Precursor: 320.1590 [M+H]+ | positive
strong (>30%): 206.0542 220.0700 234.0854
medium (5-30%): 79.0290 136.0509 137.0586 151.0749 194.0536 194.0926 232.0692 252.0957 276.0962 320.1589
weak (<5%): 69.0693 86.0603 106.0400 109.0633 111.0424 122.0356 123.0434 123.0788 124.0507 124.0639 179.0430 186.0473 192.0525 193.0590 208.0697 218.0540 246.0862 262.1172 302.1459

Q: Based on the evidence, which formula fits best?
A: C14H20F3N3O2
Q: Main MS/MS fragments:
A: 252.0957 C9H13F3N3O2+, 234.0854 C9H11F3N3O+, 220.0700 C8H9F3N3O+, 206.0542 C7H7F3N3O+, 136.0509 C6H6N3O+
Q: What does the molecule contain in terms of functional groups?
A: trifluoromethyl
Q: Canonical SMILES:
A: CC(C)C1CN(c2ccc(OCC(F)(F)F)nn2)CCCO1
Q: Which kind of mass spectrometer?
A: Bruker timsTOF Pro 2
Q: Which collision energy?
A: 40 eV
Q: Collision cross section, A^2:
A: 173.2
